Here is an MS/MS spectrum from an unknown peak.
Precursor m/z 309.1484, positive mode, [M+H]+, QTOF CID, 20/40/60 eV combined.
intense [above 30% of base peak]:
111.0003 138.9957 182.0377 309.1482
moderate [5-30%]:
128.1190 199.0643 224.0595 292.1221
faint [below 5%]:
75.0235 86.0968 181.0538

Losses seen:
H3N (ammonia) to 292.1221
Identify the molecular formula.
C15H21ClN4O
Structure, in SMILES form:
NC(=NCCNC(=O)c1ccc(Cl)cc1)NCC1CCC1
